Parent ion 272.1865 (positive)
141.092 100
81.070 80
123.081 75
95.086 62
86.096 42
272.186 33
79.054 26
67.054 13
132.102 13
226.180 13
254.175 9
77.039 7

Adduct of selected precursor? [M+H]+
Proposed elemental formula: C14H25NO4
Which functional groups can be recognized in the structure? carboxylic acid; amide
Structure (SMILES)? CC1CCC(CCC(=O)NC(C(=O)O)C(C)(C)C)O1
Which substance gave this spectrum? 3,3-dimethyl-2-[3-(5-methyloxolan-2-yl)propanamido]butanoic acid
Instrument: Bruker timsTOF Pro 2
Energy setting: stepped 20/40/60 eV
Collision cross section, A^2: 166.2
